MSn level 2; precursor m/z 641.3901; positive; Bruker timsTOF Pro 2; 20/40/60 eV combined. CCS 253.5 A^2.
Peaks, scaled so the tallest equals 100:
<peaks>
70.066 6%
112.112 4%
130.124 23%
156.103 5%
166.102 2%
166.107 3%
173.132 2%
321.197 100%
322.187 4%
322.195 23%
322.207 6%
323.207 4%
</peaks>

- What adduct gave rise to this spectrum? [2M+H]+
- What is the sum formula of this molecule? C18H25FN2O2
- RDB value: 7
- Putative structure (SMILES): CC1(CO)CCN(C(=O)NCC2(c3ccccc3F)CC2)CC1
